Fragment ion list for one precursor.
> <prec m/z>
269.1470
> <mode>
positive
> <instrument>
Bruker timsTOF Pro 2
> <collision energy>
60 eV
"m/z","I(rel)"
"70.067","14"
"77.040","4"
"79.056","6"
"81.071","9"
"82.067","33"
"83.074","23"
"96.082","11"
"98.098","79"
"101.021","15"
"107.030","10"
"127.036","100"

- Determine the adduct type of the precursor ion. [M+H]+
- Neutral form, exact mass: 268.1387
- Formula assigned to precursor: C14H19F2N2O+
- Which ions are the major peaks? 127.036 C7H5F2+, 98.098 C6H12N+, 83.074 C5H9N+, 82.067 C5H8N+, 70.067 C4H8N+
- What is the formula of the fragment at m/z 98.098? C6H12N+
- Lost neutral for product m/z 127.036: C7H14N2O
- Molecular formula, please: C14H18F2N2O
- Compute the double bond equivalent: 6
- Detected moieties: amide, secondary amine, benzene ring, piperidine, aryl fluoride
- Resolved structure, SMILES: CC1NCCCC1NC(=O)Cc1cccc(F)c1F
